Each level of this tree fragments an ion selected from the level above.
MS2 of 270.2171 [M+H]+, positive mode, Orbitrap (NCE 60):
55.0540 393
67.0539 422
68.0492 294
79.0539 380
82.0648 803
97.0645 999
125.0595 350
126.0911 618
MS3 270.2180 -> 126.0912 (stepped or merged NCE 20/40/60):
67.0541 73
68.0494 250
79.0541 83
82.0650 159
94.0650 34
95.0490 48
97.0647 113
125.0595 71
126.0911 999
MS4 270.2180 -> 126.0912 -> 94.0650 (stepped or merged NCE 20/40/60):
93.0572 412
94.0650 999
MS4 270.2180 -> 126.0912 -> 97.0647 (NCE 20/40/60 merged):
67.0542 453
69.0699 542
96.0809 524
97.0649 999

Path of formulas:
C14H28N3O2+ -(C7H16N2O)-> C7H12NO+ -(CH4O)-> C6H8N+
C14H28N3O2+ -(C7H16N2O)-> C7H12NO+ -(CH3N)-> C6H9O+
MolecularFormula: C14H27N3O2. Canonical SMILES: CCC(N)(CC)CNC(=O)C12CNCC1CCOC2.
